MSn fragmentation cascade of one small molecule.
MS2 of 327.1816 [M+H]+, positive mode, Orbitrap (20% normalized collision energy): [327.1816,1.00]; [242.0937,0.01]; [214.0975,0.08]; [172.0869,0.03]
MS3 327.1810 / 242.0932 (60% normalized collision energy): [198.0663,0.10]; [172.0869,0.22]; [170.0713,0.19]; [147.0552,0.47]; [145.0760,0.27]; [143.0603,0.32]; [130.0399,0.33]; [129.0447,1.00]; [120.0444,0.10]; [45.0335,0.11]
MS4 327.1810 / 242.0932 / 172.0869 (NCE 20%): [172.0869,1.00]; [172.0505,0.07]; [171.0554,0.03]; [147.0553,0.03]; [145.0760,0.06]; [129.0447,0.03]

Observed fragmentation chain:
C18H23N4O2+, minus C5H11N gives C13H12N3O2+, minus C3H2O2 gives C10H10N3+
{"formula": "C18H22N4O2", "smiles": "O=C(C1CN(c2cnc3ccccc3n2)CCO1)N1CCCCC1", "name": "2-[2-(piperidine-1-carbonyl)morpholin-4-yl]quinoxaline"}
